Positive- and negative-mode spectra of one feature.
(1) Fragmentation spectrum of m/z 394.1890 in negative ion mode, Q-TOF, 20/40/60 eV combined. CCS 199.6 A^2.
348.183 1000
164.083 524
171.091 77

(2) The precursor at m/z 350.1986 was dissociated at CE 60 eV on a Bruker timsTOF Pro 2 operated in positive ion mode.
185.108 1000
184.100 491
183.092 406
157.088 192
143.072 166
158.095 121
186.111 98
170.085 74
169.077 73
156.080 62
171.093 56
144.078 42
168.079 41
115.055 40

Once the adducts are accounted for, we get 349.1908 from 394.1890 as [M+HCOO]-; 349.1913 from 350.1986 as [M+H]+.
FORMULA	C20H23N5O
FRAGMENTS	from the [M+H]+ precursor, 185.108 C12H13N2+, 184.100 C12H12N2+, 183.092 C12H11N2+, 157.088 C11H11N+, 143.072 C10H9N+
NAME	(3R,4S)-1-(2,3-dimethylquinolin-4-yl)-4-(1-methyl-1H-pyrazol-4-yl)pyrrolidine-3-carboxamide
SMILES	Cc1nc2ccccc2c(N2CC(C(N)=O)C(c3cnn(C)c3)C2)c1C
